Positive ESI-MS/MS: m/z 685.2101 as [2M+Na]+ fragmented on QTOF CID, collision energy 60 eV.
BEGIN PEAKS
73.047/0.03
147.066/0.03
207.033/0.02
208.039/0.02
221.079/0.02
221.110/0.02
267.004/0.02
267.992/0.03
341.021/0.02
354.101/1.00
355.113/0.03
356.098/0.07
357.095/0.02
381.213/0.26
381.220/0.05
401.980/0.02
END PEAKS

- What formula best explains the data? C15H17N5O2S
- Substructures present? amide; pyrazole; thiazole; pyrimidine
- Structural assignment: CCCc1cc(NC(=O)c2cnc3sc(C)c(C)n3c2=O)n[nH]1
